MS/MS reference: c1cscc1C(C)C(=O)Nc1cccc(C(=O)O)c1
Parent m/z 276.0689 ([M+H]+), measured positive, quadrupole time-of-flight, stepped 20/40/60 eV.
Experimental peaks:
77.040 8
85.012 4
90.035 2
94.066 3
111.027 100
113.043 3
120.045 6
121.029 2
136.040 3
138.056 3
146.025 4
258.059 22
276.070 16
CCS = 165.2
